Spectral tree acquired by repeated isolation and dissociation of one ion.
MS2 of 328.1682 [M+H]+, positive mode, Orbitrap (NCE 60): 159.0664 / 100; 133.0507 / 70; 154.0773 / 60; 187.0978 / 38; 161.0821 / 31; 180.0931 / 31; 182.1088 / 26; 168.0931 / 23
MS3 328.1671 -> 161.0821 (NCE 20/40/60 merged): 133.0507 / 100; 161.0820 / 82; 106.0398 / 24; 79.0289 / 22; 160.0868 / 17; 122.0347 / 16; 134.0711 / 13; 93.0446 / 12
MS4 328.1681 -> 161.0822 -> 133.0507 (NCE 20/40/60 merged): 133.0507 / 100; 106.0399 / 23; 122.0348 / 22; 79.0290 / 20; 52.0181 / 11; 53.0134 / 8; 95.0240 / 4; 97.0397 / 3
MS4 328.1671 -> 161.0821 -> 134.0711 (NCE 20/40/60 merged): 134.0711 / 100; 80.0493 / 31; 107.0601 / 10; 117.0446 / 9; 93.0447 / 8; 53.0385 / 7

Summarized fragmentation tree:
C16H19FN7+ -(C8H10FN3)-> C8H9N4+ -(C2H4)-> C6H5N4+
C16H19FN7+ -(C8H10FN3)-> C8H9N4+ -(CHN)-> C7H8N3+
{"formula": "C16H18FN7", "smiles": "CCc1ncnc(N2CCCN(c3nccc(C#N)n3)CC2)c1F"}
